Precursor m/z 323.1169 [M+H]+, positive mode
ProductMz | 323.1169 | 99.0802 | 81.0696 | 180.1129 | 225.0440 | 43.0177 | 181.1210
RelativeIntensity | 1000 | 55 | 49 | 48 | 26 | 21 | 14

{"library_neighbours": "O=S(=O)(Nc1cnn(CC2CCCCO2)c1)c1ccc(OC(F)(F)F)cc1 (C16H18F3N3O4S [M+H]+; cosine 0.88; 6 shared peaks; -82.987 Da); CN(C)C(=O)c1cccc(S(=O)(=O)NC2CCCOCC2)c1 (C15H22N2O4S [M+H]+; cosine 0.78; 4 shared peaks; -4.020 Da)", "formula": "C14H18N4O3S", "precursor_ion": "C14H19N4O3S+", "fragments": "180.1129 C9H14N3O+; 99.0802 C6H11O+; 81.0696 C6H9+", "smiles": "c1cncc(S(=O)(=O)Nc2cnn(CC3CCCCO3)c2)c1", "instrument": "Orbitrap ID-X", "collision_energy": "NCE 20%"}
